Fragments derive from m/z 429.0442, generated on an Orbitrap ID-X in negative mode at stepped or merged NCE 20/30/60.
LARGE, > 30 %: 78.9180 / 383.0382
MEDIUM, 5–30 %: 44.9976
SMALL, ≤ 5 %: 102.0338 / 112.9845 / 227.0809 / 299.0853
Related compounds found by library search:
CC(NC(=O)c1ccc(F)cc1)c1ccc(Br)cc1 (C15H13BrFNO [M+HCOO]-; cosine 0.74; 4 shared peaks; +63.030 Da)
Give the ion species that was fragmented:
[M+HCOO]-
What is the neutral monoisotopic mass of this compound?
384.0473
Best-fit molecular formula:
C19H17BrN2O2
Peak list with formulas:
383.0382 C19H16BrN2O2-; 227.0809 C13H11N2O2-; 78.9180 Br-
Are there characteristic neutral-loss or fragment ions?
78.9180 = bromide
Top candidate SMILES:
c1cccc(Br)c1C(=O)Nc1cc2c3c(c1)CCC(=O)N3CCC2
